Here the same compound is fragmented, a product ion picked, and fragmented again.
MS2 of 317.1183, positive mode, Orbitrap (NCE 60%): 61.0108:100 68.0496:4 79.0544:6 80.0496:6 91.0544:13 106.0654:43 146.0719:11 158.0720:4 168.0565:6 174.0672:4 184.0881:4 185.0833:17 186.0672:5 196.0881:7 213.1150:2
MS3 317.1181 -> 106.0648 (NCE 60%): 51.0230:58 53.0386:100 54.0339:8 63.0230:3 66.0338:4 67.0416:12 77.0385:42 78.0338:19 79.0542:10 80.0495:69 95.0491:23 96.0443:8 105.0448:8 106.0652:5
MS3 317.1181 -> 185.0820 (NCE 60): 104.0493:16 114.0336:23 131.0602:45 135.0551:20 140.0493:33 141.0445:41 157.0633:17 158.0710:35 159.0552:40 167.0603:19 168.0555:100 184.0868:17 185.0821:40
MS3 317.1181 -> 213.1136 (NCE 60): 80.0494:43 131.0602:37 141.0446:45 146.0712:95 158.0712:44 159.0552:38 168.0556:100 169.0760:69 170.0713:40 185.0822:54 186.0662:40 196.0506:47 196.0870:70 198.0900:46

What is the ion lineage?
C14H17N6OS+ -(C7H9N5OS)-> C7H8N+
- By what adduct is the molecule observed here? [M+H]+
- Which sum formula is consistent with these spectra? C14H16N6OS
- Compound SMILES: CSCCC(C(=O)Nc1ccn2nnnc2c1)n1cccc1
